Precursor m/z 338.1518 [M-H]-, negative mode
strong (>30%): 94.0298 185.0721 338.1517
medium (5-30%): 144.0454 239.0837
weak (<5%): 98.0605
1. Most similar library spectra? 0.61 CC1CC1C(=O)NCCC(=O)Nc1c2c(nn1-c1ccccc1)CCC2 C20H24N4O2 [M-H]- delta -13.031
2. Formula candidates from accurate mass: C13H27Cl2N5O (-0.6 ppm), C19H21N3O3 (+2.3 ppm), C16H25N3O3S (-7.6 ppm), C16H22F5NO (-9.1 ppm); 44 CHNOPSFCl formulas within 10 ppm
3. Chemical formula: C19H21N3O3
4. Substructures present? amide, benzene ring, pyridine
5. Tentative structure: CC1CC1C(=O)NCCC(=O)Nc1cccc(Oc2ccncc2)c1
6. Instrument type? Bruker timsTOF Pro 2
7. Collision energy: 20/40/60 eV combined
8. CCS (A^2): 190.7
